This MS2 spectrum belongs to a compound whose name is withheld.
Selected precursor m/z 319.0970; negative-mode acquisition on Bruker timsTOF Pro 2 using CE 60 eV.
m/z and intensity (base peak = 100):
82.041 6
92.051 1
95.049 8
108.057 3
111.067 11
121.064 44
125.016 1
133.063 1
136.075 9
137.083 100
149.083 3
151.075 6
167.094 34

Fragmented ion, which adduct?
[M-H]-
What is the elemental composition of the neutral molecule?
C15H17ClN4O2
Enter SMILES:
c1cc(CC(=O)NCc2nnc(C3CCCO3)[nH]2)ccc1Cl
Exam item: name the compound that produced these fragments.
2-(4-chlorophenyl)-N-{[5-(oxolan-2-yl)-4H-1,2,4-triazol-3-yl]methyl}acetamide
